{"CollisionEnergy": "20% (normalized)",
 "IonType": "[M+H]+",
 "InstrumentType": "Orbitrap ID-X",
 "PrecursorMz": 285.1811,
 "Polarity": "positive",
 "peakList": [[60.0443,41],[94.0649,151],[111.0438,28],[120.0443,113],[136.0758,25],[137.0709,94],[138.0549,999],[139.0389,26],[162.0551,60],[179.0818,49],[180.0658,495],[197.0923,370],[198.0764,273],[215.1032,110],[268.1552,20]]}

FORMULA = C14H24N2O4
SMILES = CC(=O)NC1C(N)CC(C(=O)O)=CC1OC(CC)CC
NAME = Oseltamivir acid
